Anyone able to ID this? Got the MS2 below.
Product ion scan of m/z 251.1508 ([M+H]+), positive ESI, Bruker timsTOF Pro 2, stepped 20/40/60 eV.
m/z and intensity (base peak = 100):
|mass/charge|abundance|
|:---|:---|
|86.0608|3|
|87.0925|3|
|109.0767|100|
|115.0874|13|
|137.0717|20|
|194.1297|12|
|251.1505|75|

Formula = C12H18N4O2
Smiles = Cc1n[nH]c(C)c1CC(=O)N1CCN(C)C(=O)C1
Name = 4-[2-(3,5-dimethyl-1H-pyrazol-4-yl)acetyl]-1-methylpiperazin-2-one
